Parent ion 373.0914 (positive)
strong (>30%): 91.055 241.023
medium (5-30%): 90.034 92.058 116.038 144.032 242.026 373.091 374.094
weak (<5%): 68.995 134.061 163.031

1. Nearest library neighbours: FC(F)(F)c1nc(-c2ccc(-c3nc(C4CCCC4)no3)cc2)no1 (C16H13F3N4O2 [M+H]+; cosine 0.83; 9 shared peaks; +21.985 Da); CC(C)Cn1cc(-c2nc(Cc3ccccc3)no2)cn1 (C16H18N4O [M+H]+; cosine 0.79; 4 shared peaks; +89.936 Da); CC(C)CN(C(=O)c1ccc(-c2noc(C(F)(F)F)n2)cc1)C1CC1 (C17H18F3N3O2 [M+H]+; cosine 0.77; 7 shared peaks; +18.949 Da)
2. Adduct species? [M+H]+
3. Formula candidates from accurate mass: C13H23ClFN2O3PS (+0.4 ppm), C18H11F3N4O2 (+1.9 ppm), C11H14FN8O4P (-5.0 ppm), C14H22ClFO6S (+8.5 ppm); 159 CHNOPSFCl formulas within 10 ppm
4. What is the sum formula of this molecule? C18H11F3N4O2
5. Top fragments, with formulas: 91.055 C7H7+, 68.995 CF3+
6. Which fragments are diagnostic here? 91.055 = benzyl/tropylium
7. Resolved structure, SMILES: FC(F)(F)c1nc(-c2ccc(-c3nc(Cc4ccccc4)no3)cc2)no1
8. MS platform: Bruker timsTOF Pro 2
9. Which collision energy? stepped 20/40/60 eV
10. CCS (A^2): 187.1
